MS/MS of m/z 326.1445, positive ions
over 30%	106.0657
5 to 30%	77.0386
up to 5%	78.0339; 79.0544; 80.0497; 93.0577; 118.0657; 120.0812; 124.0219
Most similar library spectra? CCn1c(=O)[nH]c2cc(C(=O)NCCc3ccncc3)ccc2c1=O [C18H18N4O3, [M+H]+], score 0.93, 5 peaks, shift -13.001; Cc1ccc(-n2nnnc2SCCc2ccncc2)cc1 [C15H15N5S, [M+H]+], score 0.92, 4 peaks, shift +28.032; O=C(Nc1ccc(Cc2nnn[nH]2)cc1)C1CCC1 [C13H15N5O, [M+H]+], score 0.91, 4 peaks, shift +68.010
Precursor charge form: [M+H]+
Exact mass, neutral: 325.1361
Which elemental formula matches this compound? C17H19N5S
Can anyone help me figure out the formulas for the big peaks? 106.0657 C7H8N+, 78.0339 C5H4N+, 77.0386 C6H5+
Which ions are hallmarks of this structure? 77.0386 = phenyl
Predicted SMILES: Cc1ccc(-n2nnnc2SCCCc2ccncc2)cc1C
Which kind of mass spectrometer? Bruker timsTOF Pro 2
Collision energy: 60 eV
CCS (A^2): 182.7
